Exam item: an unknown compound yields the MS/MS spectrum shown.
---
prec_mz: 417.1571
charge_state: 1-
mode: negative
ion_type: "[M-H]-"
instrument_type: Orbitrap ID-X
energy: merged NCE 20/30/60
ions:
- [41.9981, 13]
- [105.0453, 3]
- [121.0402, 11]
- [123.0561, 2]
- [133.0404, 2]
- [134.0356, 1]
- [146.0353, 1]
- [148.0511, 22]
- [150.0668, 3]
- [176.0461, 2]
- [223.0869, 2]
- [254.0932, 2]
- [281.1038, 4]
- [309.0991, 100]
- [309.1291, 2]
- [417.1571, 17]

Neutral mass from [M-H]-: 417.1571 + 1.0073 = 418.1644 Da.
5 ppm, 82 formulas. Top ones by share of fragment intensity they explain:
C23H22N4O4 +0.6 ppm, 99%
C16H22N10O2S -1.0 ppm, 99%
C13H20F2N10O4 +1.6 ppm, 100%
C20H23FN4O5 -2.1 ppm, 100%
Result: C23H22N4O4 (+0.6 ppm, RDBE 15). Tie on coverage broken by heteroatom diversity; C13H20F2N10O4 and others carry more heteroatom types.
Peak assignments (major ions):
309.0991 C16H13N4O3-, loss of C7H8O
281.1038 C15H13N4O2-, loss of C8H8O2
150.0668 C7H8N3O-, loss of C16H13NO3
148.0511 C7H6N3O-, loss of C16H15NO3
121.0402 C6H5N2O-, loss of C17H16N2O3
105.0453 C6H5N2-, loss of C17H16N2O4
41.9981 CNO-, loss of C22H21N3O3; cyanate
Substructure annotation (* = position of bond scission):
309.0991 *C(=O)NCc1ccc(C(=O)N2CCc3c(nc[nH]c3=O)C2)cc1
281.1038 *NCc1ccc(C(=O)N2CCc3c(nc[nH]c3=O)C2)cc1
150.0668 *N1CCc2c(nc[nH]c2=O)C1
148.0511 *N1CCc2c(nc[nH]c2=O)C1
Note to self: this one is O=C(NCc1ccc(C(=O)N2CCc3c(nc[nH]c3=O)C2)cc1)OCc1ccccc1, C23H22N4O4.
